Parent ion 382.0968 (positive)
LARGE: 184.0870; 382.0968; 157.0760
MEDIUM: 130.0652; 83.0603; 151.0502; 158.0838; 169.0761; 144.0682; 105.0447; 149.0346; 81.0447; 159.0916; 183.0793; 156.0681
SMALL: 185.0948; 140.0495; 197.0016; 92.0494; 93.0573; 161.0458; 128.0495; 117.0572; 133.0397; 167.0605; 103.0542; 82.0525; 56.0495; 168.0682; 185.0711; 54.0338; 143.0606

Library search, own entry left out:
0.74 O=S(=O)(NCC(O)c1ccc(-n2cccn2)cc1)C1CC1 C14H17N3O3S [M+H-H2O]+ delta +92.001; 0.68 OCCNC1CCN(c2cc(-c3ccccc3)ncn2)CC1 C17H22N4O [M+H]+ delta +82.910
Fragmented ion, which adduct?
[M+H]+
Possible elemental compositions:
C18H15N5O3S (-0.1 ppm), C14H19F3N3O2PS (+2.0 ppm), C12H21Cl2N7OS (-2.7 ppm), C13H24ClF3NO2PS (-2.8 ppm), C23H12FN3O2 (-4.8 ppm); 72 CHNOPSFCl formulas within 5 ppm
Candidate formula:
C18H15N5O3S
Proposed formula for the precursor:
C18H16N5O3S+
Major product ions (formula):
184.0870 C11H10N3+, 169.0761 C11H9N2+, 158.0838 C10H10N2+, 157.0760 C10H9N2+, 144.0682 C9H8N2+
Assigned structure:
O=c1[nH]c2ccc(S(=O)(=O)N3Cc4cnn(-c5ccccc5)c4C3)cc2[nH]1
Instrument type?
Orbitrap ID-X
CE:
stepped or merged NCE 20/45/60
